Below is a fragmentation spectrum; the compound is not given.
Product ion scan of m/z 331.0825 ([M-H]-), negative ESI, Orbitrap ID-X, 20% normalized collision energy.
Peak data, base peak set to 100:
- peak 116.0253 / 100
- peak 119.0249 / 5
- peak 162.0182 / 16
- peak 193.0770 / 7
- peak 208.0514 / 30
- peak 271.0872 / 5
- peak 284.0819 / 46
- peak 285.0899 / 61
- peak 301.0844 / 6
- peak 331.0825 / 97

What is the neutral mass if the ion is [M-H]-? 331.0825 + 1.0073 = 332.0898 Da.
Against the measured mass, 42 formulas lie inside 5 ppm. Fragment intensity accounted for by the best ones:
C12H13N8O2P -0.4 ppm, 98%
C10H16N6O5S -1.5 ppm, 100%
C18H12N4O3 -3.5 ppm, 100%
C9H14FN8O3P -3.8 ppm, 100%
C10H14ClFN8O2 -4.4 ppm, 100%
Equal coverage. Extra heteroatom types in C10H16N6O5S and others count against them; C18H12N4O3 stands (-3.5 ppm, RDBE 15).
With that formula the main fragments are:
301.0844 C18H11N3O2-, loss of nitric oxide (NO)
285.0899 C18H11N3O-, loss of a nitro radical (NO2)
284.0819 C18H10N3O-, loss of HNO2
208.0514 C12H6N3O-, loss of C6H5NO2
162.0182 C6H2N4O2-, loss of C12H9O
119.0249 C6H3N2O-, loss of C12H8N2O2
116.0253 C6H2N3-, loss of C12H9NO3
Assigned: 10074-G5 / C18H12N4O3 / c1cc([N+](=O)[O-])c2nonc2c1Nc1ccccc1-c1ccccc1
